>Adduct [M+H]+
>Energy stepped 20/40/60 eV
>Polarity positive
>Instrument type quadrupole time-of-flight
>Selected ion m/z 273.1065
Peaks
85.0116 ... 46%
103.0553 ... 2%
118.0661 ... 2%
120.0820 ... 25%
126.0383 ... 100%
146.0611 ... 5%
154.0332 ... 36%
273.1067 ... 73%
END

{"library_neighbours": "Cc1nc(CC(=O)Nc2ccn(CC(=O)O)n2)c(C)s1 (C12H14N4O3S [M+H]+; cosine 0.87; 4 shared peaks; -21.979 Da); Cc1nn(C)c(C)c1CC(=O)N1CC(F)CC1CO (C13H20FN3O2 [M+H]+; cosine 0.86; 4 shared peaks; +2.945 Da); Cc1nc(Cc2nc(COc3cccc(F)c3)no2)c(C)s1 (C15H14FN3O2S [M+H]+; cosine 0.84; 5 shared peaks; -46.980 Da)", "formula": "C15H16N2OS", "smiles": "Cc1nc(CC(=O)N2CCc3ccccc32)c(C)s1"}
